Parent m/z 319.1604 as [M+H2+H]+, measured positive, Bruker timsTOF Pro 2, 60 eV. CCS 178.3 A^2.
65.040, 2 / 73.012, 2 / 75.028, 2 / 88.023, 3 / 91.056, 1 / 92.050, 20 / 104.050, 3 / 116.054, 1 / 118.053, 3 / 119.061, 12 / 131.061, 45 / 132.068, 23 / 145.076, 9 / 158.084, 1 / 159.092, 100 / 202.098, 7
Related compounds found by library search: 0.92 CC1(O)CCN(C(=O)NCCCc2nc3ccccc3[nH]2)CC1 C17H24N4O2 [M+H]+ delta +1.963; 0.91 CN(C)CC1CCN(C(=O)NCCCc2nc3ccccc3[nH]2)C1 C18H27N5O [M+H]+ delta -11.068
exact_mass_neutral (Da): 316.1387
Proposed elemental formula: C18H18F2N2O
Which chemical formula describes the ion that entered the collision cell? C18H21F2N2O+
Label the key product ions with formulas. 159.092 C10H11N2+; 145.076 C9H9N2+; 132.068 C8H8N2+; 119.061 C7H7N2+
Give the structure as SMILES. c1(NC(CC)c2ccc(F)cc2F)ccc2c(c1)NC(=O)CC2
